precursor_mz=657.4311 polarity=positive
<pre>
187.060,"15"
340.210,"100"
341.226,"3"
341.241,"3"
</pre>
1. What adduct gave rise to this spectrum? [2M+Na]+
2. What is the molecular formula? C17H27N5O
3. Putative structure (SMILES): O=C(NCCNc1ncccn1)N(CC1CC1)C1CCCCC1
4. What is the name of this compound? 1-cyclohexyl-1-(cyclopropylmethyl)-3-{2-[(pyrimidin-2-yl)amino]ethyl}urea
5. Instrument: Bruker timsTOF Pro 2
6. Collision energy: 60 eV
7. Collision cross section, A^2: 252.5
